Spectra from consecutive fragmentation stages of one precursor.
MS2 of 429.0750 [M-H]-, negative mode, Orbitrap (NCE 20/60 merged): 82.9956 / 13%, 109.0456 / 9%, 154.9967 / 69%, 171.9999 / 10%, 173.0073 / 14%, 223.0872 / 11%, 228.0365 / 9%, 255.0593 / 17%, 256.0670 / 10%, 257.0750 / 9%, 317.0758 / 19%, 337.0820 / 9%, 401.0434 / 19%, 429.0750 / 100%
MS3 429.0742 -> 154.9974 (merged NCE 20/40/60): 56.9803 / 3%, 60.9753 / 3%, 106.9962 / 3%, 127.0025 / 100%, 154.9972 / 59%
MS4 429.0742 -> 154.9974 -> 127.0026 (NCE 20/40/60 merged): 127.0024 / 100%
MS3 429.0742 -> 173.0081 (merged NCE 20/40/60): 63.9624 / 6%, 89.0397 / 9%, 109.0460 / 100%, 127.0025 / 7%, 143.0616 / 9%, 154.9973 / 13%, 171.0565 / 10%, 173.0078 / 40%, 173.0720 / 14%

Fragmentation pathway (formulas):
C21H18FN2O3S2- -(C14H14N2O2S)-> C7H4FOS- -(CO)-> C6H4FS-
C21H18FN2O3S2- -(C14H12N2OS)-> C7H6FO2S-
{"formula": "C21H19FN2O3S2", "smiles": "Cc1cc(F)ccc1S(=O)(=O)Nc1ccc2c(c1)N(C(=O)c1cccs1)CCC2"}
